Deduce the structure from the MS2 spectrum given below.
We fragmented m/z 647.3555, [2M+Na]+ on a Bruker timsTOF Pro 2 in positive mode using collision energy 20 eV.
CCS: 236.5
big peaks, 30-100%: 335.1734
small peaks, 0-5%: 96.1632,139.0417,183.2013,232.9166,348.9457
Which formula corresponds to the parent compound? C19H24N2O2. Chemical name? 2-{3-hydroxy-1-[(2-methylnaphthalen-1-yl)methyl]piperidin-3-yl}acetamide. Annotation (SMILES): Cc1ccc2ccccc2c1CN1CCCC(O)(CC(N)=O)C1.
